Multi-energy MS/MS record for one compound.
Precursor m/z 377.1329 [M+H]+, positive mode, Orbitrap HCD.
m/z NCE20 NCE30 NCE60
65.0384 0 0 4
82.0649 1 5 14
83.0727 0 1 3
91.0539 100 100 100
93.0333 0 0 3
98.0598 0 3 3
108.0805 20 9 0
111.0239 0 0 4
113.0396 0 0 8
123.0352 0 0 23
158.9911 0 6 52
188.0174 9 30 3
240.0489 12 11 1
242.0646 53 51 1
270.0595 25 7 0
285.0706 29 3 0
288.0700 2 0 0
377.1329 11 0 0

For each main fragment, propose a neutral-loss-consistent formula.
285.0706 C12H14FN2O3S+, 270.0595 C12H13FNO3S+, 242.0646 C11H13FNO2S+, 240.0489 C11H11FNO2S+, 188.0174 C7H7FNO2S+, 158.9911 C6H4FO2S+, 108.0805 C7H10N+, 91.0539 C7H7+
What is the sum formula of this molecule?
C19H21FN2O3S
What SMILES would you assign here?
O=C(NCc1ccccc1)C1CCN(S(=O)(=O)c2ccccc2F)CC1
